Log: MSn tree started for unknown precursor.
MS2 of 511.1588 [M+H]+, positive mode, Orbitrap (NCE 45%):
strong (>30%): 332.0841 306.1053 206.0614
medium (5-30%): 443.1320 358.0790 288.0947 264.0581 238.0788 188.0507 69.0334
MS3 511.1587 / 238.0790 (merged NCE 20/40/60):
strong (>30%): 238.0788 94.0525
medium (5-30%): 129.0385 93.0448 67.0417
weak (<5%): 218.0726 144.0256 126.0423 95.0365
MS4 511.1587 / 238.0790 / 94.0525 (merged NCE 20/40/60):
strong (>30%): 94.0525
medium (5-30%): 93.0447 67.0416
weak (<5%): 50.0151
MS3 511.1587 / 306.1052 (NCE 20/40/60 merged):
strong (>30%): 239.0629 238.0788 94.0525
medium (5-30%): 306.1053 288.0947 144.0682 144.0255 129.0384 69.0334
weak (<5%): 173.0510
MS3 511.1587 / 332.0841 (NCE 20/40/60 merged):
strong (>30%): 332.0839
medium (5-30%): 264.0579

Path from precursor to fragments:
C26H22F3N4O4+, minus C15H12FNO3 gives C11H10F2N3O+, minus C6H4F2NO gives C5H6N2+
C26H22F3N4O4+, minus C11H8FNO2 gives C15H14F2N3O2+
C26H22F3N4O4+, minus C10H10FNO gives C16H12F2N3O3+
Q: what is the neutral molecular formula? C26H21F3N4O4. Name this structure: Altiratinib. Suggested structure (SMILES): O=C(Nc1cc(Oc2cc(F)c(NC(=O)C3(C(=O)Nc4ccc(F)cc4)CC3)cc2F)ccn1)C1CC1.
